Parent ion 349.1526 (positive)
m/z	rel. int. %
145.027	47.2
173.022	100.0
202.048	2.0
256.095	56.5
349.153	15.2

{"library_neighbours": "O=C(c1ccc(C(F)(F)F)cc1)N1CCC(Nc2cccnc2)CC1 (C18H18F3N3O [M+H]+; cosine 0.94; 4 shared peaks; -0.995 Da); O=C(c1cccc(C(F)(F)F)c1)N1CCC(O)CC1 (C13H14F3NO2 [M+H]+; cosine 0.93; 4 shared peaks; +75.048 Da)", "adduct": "[M+H]+", "candidate_formulas": "C19H19F3N2O (+1.1 ppm), C14H22F2N4O2S (+6.2 ppm), C18H21FN2O4 (-9.2 ppm); 66 CHNOPSFCl formulas within 10 ppm", "formula": "C19H19F3N2O", "fragments": "256.095 C13H13F3NO+; 173.022 C8H4F3O+; 145.027 C7H4F3+", "rdbe": "10", "smiles": "C1CCN(C(=O)c2ccc(C(F)(F)F)cc2)CC1Nc1ccccc1", "instrument": "Bruker timsTOF Pro 2", "collision_energy": "stepped 20/40/60 eV", "ccs": "182.7"}
